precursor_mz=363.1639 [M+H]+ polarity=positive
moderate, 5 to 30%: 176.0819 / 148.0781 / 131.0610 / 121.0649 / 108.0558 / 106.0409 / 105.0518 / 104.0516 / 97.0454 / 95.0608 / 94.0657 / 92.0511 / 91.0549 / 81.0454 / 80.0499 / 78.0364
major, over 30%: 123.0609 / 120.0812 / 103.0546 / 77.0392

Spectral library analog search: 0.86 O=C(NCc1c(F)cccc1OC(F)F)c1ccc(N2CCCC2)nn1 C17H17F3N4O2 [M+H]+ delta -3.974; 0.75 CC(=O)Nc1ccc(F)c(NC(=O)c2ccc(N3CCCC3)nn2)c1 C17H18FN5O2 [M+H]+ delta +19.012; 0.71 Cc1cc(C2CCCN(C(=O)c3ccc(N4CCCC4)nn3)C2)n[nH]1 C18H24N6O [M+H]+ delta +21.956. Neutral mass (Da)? 362.1554. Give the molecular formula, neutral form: C18H20F2N4O2. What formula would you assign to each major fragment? 123.0609 C8H8F+, 120.0812 C8H10N+, 103.0546 C8H7+. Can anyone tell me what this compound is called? N-{[2-(difluoromethoxy)-5-methylphenyl]methyl}-6-(pyrrolidin-1-yl)pyridazine-3-carboxamide. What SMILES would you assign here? Cc1ccc(OC(F)F)c(CNC(=O)c2ccc(N3CCCC3)nn2)c1. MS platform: Bruker timsTOF Pro 2. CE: 60 eV.
